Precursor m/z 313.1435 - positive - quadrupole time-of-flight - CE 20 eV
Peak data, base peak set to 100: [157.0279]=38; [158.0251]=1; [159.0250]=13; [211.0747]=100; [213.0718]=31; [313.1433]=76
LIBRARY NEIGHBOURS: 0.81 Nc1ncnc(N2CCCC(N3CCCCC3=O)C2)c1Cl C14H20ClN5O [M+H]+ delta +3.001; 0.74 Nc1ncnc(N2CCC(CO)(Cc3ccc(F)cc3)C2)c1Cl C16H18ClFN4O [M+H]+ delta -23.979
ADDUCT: [M+H]+
NEUTRAL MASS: 312.1353
FORMULA: C14H21ClN4O2
FRAGMENTS: 211.0747 C9H12ClN4+, 157.0279 C5H6ClN4+
RDBE: 6
GROUPS: piperidine; pyrimidine; aryl chloride
SMILES: Nc1ncnc(N2CCC(OCC3CCCO3)CC2)c1Cl
